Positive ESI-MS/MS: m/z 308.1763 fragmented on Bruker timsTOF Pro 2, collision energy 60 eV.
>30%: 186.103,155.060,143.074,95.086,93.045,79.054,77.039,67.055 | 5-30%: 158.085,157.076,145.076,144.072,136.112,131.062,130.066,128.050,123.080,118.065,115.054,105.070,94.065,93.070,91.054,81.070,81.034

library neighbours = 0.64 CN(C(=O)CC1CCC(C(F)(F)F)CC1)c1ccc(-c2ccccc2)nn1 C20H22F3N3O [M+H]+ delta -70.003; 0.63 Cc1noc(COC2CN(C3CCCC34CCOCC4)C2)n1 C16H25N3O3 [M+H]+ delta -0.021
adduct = [M+H]+
formula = C19H21N3O
fragments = 186.103 C11H12N3+, 95.086 C7H11+, 93.045 C5H5N2+, 79.054 C6H7+, 77.039 C6H5+
diagnostic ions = 77.039 = phenyl
smiles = CN(C(=O)C1C2CCCCC21)c1ccc(-c2ccccc2)nn1
name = N-methyl-N-(6-phenylpyridazin-3-yl)bicyclo[4.1.0]heptane-7-carboxamide
